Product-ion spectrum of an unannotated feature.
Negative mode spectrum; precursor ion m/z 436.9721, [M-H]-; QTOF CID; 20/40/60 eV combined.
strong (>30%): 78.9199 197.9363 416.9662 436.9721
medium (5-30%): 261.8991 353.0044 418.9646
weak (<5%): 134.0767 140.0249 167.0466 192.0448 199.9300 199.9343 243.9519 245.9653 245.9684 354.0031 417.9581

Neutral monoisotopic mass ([M-H]-): 436.9721 + 1.0073 = 437.9794 Da
Elemental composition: C16H12BrFN4O3S, -0.9 ppm, RDBE 12.
Diagnostic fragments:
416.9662 C16H10BrN4O3S-, loss of hydrogen fluoride (FH)
261.8991 C7H2BrFNO2S-, loss of C9H9N3O
197.9363 C7H2BrFN-, loss of C9H9N3O3S
78.9199 Br-, loss of C16H11FN4O3S; bromide
Compound: 5-bromo-4-cyano-2-fluoro-N-[4-methyl-3-(5-methylfuran-2-yl)-1H-pyrazol-5-yl]benzene-1-sulfonamide. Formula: C16H12BrFN4O3S. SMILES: [nH]1nc(-c2ccc(C)o2)c(C)c1NS(=O)(=O)c1cc(Br)c(C#N)cc1F.
